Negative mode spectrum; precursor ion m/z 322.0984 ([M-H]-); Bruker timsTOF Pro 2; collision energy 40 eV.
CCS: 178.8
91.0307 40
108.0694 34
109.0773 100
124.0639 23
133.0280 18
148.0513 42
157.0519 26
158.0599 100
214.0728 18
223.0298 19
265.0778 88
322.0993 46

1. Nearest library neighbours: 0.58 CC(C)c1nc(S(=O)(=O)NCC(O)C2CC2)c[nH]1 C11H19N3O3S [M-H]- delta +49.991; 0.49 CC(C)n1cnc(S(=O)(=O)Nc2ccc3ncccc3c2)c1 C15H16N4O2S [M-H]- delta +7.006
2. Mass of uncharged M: 323.1052
3. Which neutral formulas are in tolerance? C13H17N5O3S (+1.4 ppm), C11H19FN3O5P (+3.2 ppm), C10H21ClF3N3OS (+3.3 ppm), C13H17F4N3S (-7.0 ppm), C10H21N5O3S2 (-9.0 ppm); 55 CHNOPSFCl formulas within 10 ppm
4. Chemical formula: C13H17N5O3S
5. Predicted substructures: amide; sulfonamide; pyridine; imidazole
6. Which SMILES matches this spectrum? CNC(=O)c1cccnc1NS(=O)(=O)c1cn(C(C)C)cn1
7. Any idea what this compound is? N-methyl-2-[1-(propan-2-yl)-1H-imidazole-4-sulfonamido]pyridine-3-carboxamide
